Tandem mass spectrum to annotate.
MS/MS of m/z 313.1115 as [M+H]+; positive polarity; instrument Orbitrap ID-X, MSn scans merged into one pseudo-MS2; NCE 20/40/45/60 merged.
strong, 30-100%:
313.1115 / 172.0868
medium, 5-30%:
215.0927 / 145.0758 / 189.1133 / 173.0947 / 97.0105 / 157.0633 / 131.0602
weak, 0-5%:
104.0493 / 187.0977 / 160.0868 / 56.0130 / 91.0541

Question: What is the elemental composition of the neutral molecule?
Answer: C16H16N4OS
Question: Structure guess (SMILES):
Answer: Cn1cc(-c2cncc(CNC(=O)Cc3ccsc3)c2)cn1
